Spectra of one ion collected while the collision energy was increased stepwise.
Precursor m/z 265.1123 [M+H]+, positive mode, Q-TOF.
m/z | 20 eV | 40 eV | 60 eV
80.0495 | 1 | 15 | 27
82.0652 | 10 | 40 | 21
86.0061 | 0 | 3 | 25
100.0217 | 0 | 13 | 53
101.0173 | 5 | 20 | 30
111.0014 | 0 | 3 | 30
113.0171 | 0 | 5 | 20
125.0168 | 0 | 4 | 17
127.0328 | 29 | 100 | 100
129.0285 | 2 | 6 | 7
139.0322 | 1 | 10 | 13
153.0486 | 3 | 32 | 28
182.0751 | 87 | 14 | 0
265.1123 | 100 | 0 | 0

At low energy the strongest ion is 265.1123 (C12H17N4OS+), but at high energy 127.0328 (C5H7N2S+) outgrows it.
Question: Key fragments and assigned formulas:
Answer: 182.0751 C8H12N3S+, 153.0486 C7H9N2S+, 139.0322 C6H7N2S+, 127.0328 C5H7N2S+, 125.0168 C5H5N2S+, 113.0171 C4H5N2S+, 111.0014 C4H3N2S+, 101.0173 C3H5N2S+
Question: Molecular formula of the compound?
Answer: C12H16N4OS
Question: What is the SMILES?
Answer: N1(Cc2cc(C)on2)CCN(c2nccs2)CC1
